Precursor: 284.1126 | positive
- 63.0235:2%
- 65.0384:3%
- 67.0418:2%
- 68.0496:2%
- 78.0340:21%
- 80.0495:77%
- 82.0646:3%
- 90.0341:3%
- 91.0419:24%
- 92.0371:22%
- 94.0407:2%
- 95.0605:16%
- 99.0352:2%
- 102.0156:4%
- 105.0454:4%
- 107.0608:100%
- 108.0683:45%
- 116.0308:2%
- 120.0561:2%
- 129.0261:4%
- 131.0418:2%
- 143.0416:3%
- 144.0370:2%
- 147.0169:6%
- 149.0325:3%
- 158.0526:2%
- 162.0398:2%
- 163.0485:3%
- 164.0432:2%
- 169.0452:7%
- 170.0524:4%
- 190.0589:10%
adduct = [M+H]+
candidate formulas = C9H14ClN9 (-2.6 ppm), C12H12F3N5 (+3.0 ppm), C10H18FNO7 (-5.0 ppm), C9H13N7O4 (+8.6 ppm); 21 CHNOPSFCl formulas within 10 ppm
formula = C12H12F3N5
groups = pyridine, pyrimidine, trifluoromethyl
smiles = CN(Cc1ccc(N)nc1)c1nccc(C(F)(F)F)n1
instrument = Bruker timsTOF Pro 2
collision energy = 60 eV
ccs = 160.0
